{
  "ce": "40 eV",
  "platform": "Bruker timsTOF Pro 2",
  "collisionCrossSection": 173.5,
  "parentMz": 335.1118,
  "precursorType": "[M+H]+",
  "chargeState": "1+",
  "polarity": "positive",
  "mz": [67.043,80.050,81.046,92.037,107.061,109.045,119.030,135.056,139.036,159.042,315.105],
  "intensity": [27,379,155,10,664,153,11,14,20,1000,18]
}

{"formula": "C16H13F3N4O", "smiles": "FC(F)(F)c1ccc(Cc2noc(C3(n4cccn4)CC3)n2)cc1"}
